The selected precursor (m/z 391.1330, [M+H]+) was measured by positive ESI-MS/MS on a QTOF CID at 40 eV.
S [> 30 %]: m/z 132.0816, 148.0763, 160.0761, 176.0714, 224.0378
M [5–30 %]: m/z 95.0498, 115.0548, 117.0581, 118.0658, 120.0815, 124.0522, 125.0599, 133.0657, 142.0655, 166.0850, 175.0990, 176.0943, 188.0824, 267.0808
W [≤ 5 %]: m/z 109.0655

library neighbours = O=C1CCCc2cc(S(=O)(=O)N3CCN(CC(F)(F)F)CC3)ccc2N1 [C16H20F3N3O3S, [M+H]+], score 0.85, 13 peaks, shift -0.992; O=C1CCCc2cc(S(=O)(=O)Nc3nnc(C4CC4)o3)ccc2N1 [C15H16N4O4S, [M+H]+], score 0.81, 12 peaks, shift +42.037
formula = C19H22N2O5S
fragments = 224.0378 C10H10NO3S+, 160.0761 C10H10NO+, 132.0816 C9H10N+
smiles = Cc1ccc(C2COCCN2S(=O)(=O)c2ccc3c(c2)CCCC(=O)N3)o1
